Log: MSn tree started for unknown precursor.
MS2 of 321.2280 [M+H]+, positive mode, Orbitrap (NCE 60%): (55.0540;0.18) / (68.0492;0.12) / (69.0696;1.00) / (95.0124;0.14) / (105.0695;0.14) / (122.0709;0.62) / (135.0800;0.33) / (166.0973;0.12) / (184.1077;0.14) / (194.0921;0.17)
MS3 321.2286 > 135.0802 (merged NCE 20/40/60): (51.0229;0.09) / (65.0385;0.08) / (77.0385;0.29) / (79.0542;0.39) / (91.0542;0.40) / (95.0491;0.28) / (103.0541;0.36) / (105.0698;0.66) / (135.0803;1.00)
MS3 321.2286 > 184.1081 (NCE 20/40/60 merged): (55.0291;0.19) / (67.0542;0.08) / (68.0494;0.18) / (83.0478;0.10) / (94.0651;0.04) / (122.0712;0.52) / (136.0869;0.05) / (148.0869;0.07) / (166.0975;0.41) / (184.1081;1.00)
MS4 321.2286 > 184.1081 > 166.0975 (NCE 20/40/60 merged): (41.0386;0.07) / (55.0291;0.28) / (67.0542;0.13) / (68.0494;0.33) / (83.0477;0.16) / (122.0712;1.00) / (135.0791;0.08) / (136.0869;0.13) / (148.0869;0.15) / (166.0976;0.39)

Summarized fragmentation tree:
C17H29N4O2+ -(C8H18N4O)-> C9H11O+
FORMULA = C17H28N4O2
SMILES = O=C(Cc1nc(C2CCOCC2)n[nH]1)NCCCC1CCCC1
NAME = N-(3-cyclopentylpropyl)-2-[5-(oxan-4-yl)-4H-1,2,4-triazol-3-yl]acetamide
